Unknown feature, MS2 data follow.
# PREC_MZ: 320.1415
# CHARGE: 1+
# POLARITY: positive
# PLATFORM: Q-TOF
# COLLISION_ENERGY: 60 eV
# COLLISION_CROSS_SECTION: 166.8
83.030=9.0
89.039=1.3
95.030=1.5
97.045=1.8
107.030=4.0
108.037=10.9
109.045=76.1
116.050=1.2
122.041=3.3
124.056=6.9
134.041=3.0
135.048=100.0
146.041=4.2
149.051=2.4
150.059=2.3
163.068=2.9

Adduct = [M+H]+
Formula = C16H18FN3O3
Smiles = O=C(Cn1c(Cc2ccc(F)cc2)noc1=O)NC1CCCC1
